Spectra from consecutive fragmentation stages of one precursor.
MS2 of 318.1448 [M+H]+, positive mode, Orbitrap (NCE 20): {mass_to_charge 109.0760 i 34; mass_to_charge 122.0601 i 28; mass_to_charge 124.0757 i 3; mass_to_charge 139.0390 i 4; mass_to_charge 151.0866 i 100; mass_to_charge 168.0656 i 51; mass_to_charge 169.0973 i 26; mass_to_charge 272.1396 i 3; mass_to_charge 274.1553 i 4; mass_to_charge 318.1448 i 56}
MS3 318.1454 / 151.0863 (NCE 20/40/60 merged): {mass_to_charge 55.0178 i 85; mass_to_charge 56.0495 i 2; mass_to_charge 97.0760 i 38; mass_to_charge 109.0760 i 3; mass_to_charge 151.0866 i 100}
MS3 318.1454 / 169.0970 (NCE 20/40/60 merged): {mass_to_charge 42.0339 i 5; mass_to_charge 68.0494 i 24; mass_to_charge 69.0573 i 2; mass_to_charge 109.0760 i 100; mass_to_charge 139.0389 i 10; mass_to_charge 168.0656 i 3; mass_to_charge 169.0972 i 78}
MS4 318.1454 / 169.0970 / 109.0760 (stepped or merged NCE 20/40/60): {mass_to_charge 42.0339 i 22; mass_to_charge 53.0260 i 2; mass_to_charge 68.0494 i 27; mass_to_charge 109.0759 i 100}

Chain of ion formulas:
C16H20N3O4+, minus C8H9NO3 gives C8H11N2O+
Q: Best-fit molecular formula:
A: C16H19N3O4
Q: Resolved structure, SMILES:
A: C(CC(=O)N1CCc2occc2C1C(=O)O)c1cn(C)nc1C
